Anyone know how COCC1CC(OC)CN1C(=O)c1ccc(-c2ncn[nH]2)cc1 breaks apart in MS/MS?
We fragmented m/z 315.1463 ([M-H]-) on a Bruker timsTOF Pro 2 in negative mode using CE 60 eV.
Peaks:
m/z | int
237.078 | 5
199.062 | 2
169.052 | 3
157.065 | 7
143.049 | 100
115.030 | 19
114.035 | 3
